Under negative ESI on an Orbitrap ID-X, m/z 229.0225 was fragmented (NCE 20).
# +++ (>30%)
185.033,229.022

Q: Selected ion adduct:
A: [M-H]-
Q: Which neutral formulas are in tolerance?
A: C7H16ClO2PS (+0.3 ppm), C9H5F3N2O2 (-2.3 ppm), C5H12FN2O3PS (+3.3 ppm); 10 CHNOPSFCl formulas within 5 ppm
Q: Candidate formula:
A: C9H5F3N2O2
Q: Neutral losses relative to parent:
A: CO2 (carbon dioxide) to 185.033
Q: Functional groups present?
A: carboxylic acid, benzene ring, imidazole, trifluoromethyl
Q: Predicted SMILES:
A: O=C(O)c1ccc2nc(C(F)(F)F)[nH]c2c1
